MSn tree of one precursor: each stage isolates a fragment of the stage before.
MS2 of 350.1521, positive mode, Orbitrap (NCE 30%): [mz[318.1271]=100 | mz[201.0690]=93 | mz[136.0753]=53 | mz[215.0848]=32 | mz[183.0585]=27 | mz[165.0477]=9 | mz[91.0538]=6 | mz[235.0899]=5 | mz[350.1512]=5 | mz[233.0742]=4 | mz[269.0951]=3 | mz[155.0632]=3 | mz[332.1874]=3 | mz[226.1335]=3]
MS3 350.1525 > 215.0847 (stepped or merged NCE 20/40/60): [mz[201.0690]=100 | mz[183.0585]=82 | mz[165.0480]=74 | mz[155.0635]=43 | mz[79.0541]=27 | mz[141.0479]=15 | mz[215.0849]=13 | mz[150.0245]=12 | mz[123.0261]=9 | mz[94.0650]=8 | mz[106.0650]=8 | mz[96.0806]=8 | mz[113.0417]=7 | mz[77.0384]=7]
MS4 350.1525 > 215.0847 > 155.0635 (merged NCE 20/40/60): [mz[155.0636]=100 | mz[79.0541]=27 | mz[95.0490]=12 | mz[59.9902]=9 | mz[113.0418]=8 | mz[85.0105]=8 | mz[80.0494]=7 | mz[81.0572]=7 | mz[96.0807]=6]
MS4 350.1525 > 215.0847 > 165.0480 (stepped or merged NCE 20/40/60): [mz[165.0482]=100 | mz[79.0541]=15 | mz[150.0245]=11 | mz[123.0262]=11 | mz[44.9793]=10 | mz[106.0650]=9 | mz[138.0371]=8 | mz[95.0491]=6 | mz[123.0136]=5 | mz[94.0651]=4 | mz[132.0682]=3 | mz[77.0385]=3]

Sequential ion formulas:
C17H24N3O3S+ -(C8H9NO)-> C9H15N2O2S+ -(C2H4O2)-> C7H11N2S+
C17H24N3O3S+ -(C8H9NO)-> C9H15N2O2S+ -(CH6O2)-> C8H9N2S+
1. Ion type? [M+H]+
2. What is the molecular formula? C17H23N3O3S
3. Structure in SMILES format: COC(=O)c1nc(NC(=O)CCCn2cccc2)sc1CC(C)C
